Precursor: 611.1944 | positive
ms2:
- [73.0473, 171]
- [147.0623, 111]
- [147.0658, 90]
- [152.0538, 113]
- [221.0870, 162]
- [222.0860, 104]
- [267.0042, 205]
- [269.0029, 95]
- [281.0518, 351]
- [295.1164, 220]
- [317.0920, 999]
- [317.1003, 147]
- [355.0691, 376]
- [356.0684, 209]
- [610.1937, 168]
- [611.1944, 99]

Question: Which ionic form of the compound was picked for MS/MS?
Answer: [2M+Na]+
Question: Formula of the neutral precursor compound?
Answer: C14H18N2O3S
Question: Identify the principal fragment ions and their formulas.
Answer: 152.0538 C8H10NS+
Question: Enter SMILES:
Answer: COC(=O)C1CC1C(=O)NC1(c2nccs2)CCCC1
Question: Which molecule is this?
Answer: methyl 2-{[1-(1,3-thiazol-2-yl)cyclopentyl]carbamoyl}cyclopropane-1-carboxylate
Question: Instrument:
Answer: Bruker timsTOF Pro 2
Question: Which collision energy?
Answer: 20/40/60 eV combined
Question: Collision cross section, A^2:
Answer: 230.6
